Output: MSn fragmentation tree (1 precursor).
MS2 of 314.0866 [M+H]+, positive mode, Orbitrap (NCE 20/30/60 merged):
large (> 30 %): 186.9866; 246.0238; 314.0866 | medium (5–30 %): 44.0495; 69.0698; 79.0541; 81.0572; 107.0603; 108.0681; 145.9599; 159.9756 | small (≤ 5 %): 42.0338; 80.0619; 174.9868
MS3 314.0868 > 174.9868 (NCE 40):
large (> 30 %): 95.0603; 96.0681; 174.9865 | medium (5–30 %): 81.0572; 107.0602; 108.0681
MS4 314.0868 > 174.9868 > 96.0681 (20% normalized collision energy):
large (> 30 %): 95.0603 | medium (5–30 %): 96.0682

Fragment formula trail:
C13H21BrN3O+ -(C8H13NO)-> C5H8BrN2+ -(Br)-> C5H8N2+
- Molecular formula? C13H20BrN3O
- In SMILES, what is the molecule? O=C(Cn1nc(C)c(Br)c1C)N(C)C1CCCC1
